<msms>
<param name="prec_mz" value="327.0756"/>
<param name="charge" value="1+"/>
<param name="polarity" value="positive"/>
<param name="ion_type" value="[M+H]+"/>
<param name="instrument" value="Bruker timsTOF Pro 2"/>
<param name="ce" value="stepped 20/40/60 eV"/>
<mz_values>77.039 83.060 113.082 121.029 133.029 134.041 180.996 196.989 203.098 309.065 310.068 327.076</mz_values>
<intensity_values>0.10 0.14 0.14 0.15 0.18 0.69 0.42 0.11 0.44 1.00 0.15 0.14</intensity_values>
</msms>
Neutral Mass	326.0685
Diagnostic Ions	77.039 = phenyl
Formula	C12H14N4O5S
Smiles	Cc1cc(C(=O)O)c(O)c(S(=O)(=O)Nc2nnn(C)c2C)c1
